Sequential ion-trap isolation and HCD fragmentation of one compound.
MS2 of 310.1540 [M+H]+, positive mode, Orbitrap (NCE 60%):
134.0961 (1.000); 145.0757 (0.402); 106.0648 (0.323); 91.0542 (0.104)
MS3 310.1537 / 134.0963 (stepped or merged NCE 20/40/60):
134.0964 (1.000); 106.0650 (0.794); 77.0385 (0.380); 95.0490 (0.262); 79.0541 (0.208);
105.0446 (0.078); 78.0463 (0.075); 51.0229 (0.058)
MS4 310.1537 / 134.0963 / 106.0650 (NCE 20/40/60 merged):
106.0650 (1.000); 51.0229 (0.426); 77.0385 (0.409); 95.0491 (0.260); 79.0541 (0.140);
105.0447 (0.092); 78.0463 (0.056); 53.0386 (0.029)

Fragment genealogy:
C18H20N3O2+, minus C9H8N2O2 gives C9H12N+, minus C2H4 gives C7H8N+
{"formula": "C18H19N3O2", "smiles": "CCN(C(=O)Cn1c(CO)nc2ccccc21)c1ccccc1"}
